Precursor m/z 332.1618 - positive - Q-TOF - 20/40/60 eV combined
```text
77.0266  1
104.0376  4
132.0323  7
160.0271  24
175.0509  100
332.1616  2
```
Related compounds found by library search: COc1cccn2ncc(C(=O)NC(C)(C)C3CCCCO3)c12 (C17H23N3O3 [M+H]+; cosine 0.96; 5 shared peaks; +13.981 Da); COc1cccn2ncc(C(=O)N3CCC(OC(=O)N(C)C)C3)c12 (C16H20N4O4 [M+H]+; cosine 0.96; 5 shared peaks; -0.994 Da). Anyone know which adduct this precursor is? [M+H]+. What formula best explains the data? C17H21N3O4. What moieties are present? ester; amide; methoxy; pyridine; piperidine; pyrazole. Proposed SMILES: CCOC(=O)C1CCCN(C(=O)c2cnn3cccc(OC)c23)C1. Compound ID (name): ethyl (3R)-1-{4-methoxypyrazolo[1,5-a]pyridine-3-carbonyl}piperidine-3-carboxylate.
